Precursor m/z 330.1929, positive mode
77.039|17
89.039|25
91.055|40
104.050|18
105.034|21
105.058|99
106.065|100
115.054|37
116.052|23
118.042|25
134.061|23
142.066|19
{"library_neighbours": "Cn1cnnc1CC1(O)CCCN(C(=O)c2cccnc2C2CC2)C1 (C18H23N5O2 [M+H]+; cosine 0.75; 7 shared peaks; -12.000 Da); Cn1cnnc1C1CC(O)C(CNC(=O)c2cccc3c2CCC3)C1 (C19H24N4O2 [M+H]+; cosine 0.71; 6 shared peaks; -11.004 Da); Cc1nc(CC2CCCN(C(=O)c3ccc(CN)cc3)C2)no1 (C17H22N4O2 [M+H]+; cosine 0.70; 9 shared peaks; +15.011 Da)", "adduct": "[M+H]+", "candidate_formulas": "C17H23N5O2 (+1.4 ppm), C14H24FN5O3 (-2.1 ppm), C9H27N7O4S (+3.3 ppm); 26 CHNOPSFCl formulas within 10 ppm", "formula": "C17H23N5O2", "smiles": "O=C(NC(C)CC)c1ccc(CNC(=O)CCn2cncn2)cc1", "instrument": "Bruker timsTOF Pro 2", "collision_energy": "60 eV", "ccs": "175.1"}
